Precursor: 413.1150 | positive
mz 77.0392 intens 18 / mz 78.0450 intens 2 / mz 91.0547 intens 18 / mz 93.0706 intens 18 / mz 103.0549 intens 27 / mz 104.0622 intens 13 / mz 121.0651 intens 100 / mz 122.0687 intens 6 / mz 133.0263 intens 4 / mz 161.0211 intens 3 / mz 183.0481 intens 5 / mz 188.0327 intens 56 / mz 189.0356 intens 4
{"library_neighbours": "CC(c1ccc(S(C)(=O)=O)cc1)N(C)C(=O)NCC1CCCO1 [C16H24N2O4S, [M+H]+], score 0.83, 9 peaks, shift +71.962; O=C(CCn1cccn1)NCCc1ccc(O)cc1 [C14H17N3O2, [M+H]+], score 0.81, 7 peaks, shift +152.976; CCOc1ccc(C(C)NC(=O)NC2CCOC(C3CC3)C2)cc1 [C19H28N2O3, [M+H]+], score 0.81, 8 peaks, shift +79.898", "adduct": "[M+H]+", "formula": "C19H19F3N2O3S", "fragments": "188.0327 C8H5F3NO+; 104.0622 C8H8+; 91.0547 C7H7+", "rdbe": "10", "groups": "sulfone; tertiary amine; benzene ring; trifluoromethyl", "name": "[1-(4-methanesulfonylphenyl)ethyl](methyl){[5-(trifluoromethyl)-1,3-benzoxazol-2-yl]methyl}amine", "smiles": "C(F)(F)(F)c1ccc2oc(CN(C)C(C)c3ccc(S(C)(=O)=O)cc3)nc2c1", "instrument": "Bruker timsTOF Pro 2", "collision_energy": "60 eV", "ccs": "193.6"}
